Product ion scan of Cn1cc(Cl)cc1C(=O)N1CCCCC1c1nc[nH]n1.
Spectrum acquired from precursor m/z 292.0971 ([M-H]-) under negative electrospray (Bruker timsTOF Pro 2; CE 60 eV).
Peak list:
mz <- c(81.0321, 82.0400, 92.0499, 94.0406, 99.9964, 104.0497, 107.0483, 108.0563, 114.0114, 118.0398, 122.0714, 132.0553, 134.0718, 177.0748)
height <- c(0.506, 0.098, 0.090, 0.127, 0.058, 0.040, 1.000, 0.095, 0.533, 0.846, 0.048, 0.023, 0.424, 0.067)
ann <- c(NA, "C3H4N3-", "C6H6N-", "C4H4N3-", "C4H3ClN-", NA, NA, "C5H6N3-", "C5H5ClN-", "C6H4N3-", "C6H8N3-", "C7H6N3-", "C7H8N3-", NA)
CCS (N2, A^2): 166.9
